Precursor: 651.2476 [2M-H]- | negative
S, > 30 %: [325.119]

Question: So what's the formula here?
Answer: C18H18N2O4
Question: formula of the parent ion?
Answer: C36H35N4O8-
Question: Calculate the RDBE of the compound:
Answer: 11
Question: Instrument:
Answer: Bruker timsTOF Pro 2
Question: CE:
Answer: 20 eV
Question: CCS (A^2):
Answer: 247.5
